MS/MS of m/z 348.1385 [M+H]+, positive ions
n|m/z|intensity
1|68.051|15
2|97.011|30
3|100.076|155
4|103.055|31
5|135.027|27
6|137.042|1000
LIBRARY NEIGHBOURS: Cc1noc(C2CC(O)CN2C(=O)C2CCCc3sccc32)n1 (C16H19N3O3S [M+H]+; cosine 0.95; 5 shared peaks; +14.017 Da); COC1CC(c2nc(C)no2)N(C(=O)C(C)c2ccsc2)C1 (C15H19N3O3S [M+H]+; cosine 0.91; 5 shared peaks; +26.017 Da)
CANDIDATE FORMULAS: C14H22FN3O4S (-0.8 ppm), C17H21N3O3S (+2.5 ppm), C12H21F4N3O2S (+6.2 ppm), C10H18FN9O2S (+6.9 ppm); 73 CHNOPSFCl formulas within 10 ppm
FORMULA: C17H21N3O3S
FRAGMENTS: 137.042 C8H9S+; 100.076 C5H10NO+
RDBE: 9
SMILES: COC1CC(c2nc(C)no2)N(C(=O)C2CCCc3sccc32)C1
INSTRUMENT: Bruker timsTOF Pro 2
COLLISION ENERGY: 40 eV
CCS: 177.7
